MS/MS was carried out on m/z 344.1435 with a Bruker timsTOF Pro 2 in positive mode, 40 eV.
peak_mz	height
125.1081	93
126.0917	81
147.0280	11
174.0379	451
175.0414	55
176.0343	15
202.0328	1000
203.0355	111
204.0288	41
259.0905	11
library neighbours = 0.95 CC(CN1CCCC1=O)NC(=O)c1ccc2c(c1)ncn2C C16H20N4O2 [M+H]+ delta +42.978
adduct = [M+H]+
neutral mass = 343.1354
candidate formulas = C18H18F5N (+0.8 ppm), C18H21N3O2S (+2.3 ppm), C13H19F2N7S (-8.3 ppm); 60 CHNOPSFCl formulas within 10 ppm
formula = C18H21N3O2S
precursor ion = C18H22N3O2S+
groups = amide, lactam, benzene ring, thiazole
smiles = Cc1csc(-c2ccc(C(=O)NC(C)CN3CCCC3=O)cc2)n1
